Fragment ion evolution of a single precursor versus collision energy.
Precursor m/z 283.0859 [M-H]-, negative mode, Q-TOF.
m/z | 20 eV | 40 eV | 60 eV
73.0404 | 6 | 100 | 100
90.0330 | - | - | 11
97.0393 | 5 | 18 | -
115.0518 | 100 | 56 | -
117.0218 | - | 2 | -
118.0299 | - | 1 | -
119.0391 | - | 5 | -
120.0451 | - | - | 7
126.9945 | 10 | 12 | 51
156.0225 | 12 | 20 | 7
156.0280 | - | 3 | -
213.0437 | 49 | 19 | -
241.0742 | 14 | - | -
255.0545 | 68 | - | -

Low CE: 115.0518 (C4H7N2O2-) most intense. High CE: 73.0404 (C2H5N2O-) most intense.
Write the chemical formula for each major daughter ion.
255.0545 C11H12ClN2O3-; 241.0742 C11H14ClN2O2-; 213.0437 C9H10ClN2O2-; 156.0225 C7H7ClNO-; 126.9945 C6H4ClO-; 115.0518 C4H7N2O2-; 97.0393 C4H5N2O-; 73.0404 C2H5N2O-
Molecular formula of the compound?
C13H17ClN2O3
What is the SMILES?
CCOc1cc(Cl)ccc1CNC(=O)CNC(C)=O
Known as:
N-[(4-chloro-2-ethoxyphenyl)methyl]-2-acetamidoacetamide
